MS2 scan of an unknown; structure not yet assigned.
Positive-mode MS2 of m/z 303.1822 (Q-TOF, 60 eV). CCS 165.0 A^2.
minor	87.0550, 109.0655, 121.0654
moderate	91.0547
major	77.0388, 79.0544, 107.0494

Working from [M+H]+: M = 303.1822 - 1.0073 = 302.1749 Da.
Mass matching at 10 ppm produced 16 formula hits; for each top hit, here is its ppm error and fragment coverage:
C9H22N10S -0.1 ppm, 100%
C13H23FN4O3 -1.6 ppm, 100%
C16H22N4O2 +2.1 ppm, 100%
Candidates C16H22N4O2 and C9H22N10S share identical fragment coverage; final call C16H22N4O2 (+2.1 ppm, RDBE 8).
Assign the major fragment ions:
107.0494 C7H7O+, loss of C9H16N4O
91.0547 C7H7+, loss of C9H16N4O2; benzyl/tropylium
79.0544 C6H7+, loss of C10H16N4O2
77.0388 C6H5+, loss of C10H18N4O2; phenyl
Portions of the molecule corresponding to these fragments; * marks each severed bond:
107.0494 *Cc1ccccc1O*
91.0547 *Cc1ccccc1*
79.0544 *c1ccccc1*
77.0388 *c1ccccc1*
Hence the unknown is CC(C)Oc1ccccc1CNC(=O)NCCn1ccnc1, corresponding to C16H22N4O2.
